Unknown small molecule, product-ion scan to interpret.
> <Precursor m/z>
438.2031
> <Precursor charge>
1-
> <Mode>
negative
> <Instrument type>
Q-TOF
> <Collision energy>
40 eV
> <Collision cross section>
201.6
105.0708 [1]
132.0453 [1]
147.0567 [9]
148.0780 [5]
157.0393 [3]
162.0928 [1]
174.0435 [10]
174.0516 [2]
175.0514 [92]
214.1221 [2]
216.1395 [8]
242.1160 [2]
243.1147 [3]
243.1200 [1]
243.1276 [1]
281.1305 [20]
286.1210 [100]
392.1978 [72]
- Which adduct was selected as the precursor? [M+HCOO]-
- Which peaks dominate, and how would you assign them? 392.1978 C23H26N3O3-; 286.1210 C15H16N3O3-; 216.1395 C14H18NO-; 175.0514 C9H7N2O2-; 147.0567 C8H7N2O-
- Formula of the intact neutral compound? C23H27N3O3
- Functional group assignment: amide; benzene ring; piperidine
- SMILES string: Cc1cc(C)cc(C(=O)N2CCCCC2C(=O)NCc2cccc(C(N)=O)c2)c1
- Which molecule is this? N-[(3-carbamoylphenyl)methyl]-1-(3,5-dimethylbenzoyl)piperidine-2-carboxamide
